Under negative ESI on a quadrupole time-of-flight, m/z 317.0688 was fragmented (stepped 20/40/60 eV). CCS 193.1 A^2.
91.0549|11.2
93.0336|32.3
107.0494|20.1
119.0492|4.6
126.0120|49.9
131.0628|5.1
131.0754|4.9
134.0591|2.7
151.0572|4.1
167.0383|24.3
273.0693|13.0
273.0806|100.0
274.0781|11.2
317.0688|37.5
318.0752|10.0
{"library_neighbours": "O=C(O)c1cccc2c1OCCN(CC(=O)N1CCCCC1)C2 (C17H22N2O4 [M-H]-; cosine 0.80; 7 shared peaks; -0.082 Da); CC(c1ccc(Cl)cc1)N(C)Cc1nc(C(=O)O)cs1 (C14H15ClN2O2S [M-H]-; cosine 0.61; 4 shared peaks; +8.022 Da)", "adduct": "[M-H]-", "neutral_mass": "318.0771", "formula": "C16H15ClN2O3", "fragments": "273.0806 C15H14ClN2O-; 167.0383 C8H8ClN2-; 126.0120 C6H5ClN-; 107.0494 C7H7O-; 93.0336 C6H5O-", "neutral_losses": "CO2 (carbon dioxide) to 273.0806", "groups": "carboxylic acid, tertiary amine, benzene ring, pyridine, aryl chloride", "smiles": "O=C(O)c1cccc2c1OCCN(Cc1cncc(Cl)c1)C2"}
